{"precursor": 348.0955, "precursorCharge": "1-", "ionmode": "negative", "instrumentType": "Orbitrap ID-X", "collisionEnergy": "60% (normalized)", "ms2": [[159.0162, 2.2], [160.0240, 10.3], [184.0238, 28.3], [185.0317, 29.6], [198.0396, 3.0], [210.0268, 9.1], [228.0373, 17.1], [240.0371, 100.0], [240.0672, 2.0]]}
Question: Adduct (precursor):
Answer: [M-H]-
Question: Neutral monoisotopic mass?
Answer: 349.1038
Question: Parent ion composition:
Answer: C17H13F3N3O2-
Question: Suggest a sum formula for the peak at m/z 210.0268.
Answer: C9H3F3N3-
Question: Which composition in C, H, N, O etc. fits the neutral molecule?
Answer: C17H14F3N3O2
Question: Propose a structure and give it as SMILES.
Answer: O=C(NCCc1ccc(O)cc1)c1ccc2nc(C(F)(F)F)[nH]c2c1
